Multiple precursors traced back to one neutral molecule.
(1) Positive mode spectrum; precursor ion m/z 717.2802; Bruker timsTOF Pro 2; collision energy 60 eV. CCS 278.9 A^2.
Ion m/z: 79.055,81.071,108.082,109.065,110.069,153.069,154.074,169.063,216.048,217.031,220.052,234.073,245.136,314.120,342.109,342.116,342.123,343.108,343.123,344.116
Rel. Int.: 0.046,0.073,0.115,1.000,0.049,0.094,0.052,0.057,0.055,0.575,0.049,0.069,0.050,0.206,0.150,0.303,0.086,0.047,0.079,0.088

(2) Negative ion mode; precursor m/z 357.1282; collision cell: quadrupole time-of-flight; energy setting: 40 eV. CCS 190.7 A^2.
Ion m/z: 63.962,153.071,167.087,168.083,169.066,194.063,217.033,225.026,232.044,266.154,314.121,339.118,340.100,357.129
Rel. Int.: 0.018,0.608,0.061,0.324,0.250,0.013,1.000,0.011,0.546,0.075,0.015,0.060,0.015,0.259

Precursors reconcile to 358.1365 from 717.2802 as [2M+H]+, 358.1355 from 357.1282 as [M-H]-.
FORMULA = C19H22N2O3S
FRAGMENTS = from the [2M+H]+ precursor, 342.116 C19H20NO3S+, 216.048 C12H10NOS+, 109.065 C7H9O+, 108.082 C7H10N+, 81.071 C6H9+
SMILES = S(=O)(=O)(NC1CCCCC1C(N)=O)c1ccc(-c2ccccc2)cc1
